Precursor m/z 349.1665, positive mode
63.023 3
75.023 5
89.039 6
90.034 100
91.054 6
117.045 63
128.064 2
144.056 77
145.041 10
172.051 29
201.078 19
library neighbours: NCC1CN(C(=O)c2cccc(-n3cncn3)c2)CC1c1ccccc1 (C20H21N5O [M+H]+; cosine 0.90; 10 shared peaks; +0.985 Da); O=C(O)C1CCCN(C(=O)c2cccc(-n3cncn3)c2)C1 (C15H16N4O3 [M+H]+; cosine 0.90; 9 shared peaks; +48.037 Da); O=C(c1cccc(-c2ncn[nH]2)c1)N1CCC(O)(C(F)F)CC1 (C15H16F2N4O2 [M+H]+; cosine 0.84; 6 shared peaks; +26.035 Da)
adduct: [M+H]+
formula: C20H20N4O2
rdbe: 13
name: {3-phenyl-1-[3-(1H-1,2,4-triazol-1-yl)benzoyl]pyrrolidin-3-yl}methanol
smiles: O=C(c1cccc(-n2cncn2)c1)N1CCC(CO)(c2ccccc2)C1
instrument: Bruker timsTOF Pro 2
collision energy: 60 eV
ccs: 187.0
